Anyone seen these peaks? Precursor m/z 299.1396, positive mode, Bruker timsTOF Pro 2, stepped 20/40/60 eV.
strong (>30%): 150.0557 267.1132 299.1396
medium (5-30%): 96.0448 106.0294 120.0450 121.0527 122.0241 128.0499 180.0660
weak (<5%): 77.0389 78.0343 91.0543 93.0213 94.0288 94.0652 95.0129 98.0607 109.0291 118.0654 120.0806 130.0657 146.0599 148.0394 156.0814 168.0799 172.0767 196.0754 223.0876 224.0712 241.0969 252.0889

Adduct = [M+H]+
Neutral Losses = CH4O (methanol) to 267.1132
Formula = C17H18N2O3
Groups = amide, methoxy, benzene ring, pyridine
Smiles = COCCn1cc(C(=O)N2CCc3ccccc32)ccc1=O
